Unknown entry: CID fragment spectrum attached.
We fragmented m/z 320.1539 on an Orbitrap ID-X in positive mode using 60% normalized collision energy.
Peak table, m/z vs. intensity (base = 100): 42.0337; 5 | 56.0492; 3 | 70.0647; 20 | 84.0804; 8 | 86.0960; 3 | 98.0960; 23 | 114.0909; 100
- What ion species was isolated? [M+H]+
- What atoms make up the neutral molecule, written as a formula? C15H21N5OS
- Substructure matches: tertiary amine; thioether; benzene ring; morpholine
- Please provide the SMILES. Cc1ccc(-c2nnc(SCCN3CCOCC3)n2N)cc1
